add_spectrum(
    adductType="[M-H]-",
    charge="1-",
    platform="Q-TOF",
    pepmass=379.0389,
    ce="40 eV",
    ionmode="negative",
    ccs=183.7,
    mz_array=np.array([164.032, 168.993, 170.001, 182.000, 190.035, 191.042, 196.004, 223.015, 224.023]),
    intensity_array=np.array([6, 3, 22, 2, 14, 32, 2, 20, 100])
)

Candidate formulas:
C9H15F6O7P (+0.6 ppm), C17H14F2N2O2S2 (-0.8 ppm), C13H17ClF4O4S (-2.7 ppm); 200 CHNOPSFCl formulas within 10 ppm
Formula:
C17H14F2N2O2S2
State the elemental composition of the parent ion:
C17H13F2N2O2S2-
Which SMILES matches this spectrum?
O=S(=O)(Cc1ccccc1)Nc1ncc(Cc2ccc(F)c(F)c2)s1
